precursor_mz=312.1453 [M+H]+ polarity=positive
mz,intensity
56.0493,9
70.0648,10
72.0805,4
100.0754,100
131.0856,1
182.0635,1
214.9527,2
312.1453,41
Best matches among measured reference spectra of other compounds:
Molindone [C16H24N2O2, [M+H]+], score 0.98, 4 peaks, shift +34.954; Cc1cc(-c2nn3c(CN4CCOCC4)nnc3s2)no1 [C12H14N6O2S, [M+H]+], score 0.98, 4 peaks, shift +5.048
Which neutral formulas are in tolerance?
C16H17N5O2 (-0.6 ppm), C15H21NO6 (+3.7 ppm), C10H23Cl2N7 (-3.8 ppm); 14 CHNOPSFCl formulas within 5 ppm
Chemical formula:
C16H17N5O2
Annotate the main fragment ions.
100.0754 C5H10NO+; 72.0805 C4H10N+; 70.0648 C4H8N+; 56.0493 C3H6N+
Which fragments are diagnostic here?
100.0754 = methylene-morpholinium
Top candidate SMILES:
C(C(=O)Nc1c(C#N)cnn1-c1ccccc1)N1CCOCC1
Instrument:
Orbitrap ID-X
Which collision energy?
merged NCE 20/30/60
